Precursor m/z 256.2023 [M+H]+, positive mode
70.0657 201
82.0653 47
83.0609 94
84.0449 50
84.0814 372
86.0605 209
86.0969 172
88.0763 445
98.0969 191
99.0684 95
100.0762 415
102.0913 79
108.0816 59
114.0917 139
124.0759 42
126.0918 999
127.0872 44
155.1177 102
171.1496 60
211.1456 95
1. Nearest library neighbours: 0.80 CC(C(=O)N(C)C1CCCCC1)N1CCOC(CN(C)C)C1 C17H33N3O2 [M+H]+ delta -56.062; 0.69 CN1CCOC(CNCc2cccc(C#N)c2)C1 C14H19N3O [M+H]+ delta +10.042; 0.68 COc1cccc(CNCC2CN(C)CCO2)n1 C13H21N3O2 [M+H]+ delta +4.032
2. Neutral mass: 255.1947
3. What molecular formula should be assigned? C13H25N3O2
4. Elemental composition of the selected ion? C13H26N3O2+
5. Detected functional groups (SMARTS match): amide; tertiary amine; morpholine
6. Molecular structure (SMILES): C=CCNC(=O)C(C)N1CCOC(CN(C)C)C1
7. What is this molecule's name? 2-{2-[(dimethylamino)methyl]morpholin-4-yl}-N-(prop-2-en-1-yl)propanamide
8. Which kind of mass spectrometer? Bruker timsTOF Pro 2
9. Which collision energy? 40 eV
10. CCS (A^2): 156.4
